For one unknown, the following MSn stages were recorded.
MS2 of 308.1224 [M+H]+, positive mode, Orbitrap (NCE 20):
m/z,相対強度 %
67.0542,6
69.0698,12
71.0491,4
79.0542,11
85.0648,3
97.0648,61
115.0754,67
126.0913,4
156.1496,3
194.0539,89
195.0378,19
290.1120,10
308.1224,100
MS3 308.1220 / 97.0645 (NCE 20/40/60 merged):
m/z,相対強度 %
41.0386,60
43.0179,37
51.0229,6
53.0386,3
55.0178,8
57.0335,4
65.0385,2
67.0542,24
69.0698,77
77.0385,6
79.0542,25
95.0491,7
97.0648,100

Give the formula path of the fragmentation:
C12H17F3N3O3+, minus C6H8F3N3O2 gives C6H9O+
Which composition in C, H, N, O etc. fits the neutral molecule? C12H16F3N3O3
Any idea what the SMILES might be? Cc1c(C(=O)NC2(CCO)CCOC2)n[nH]c1C(F)(F)F
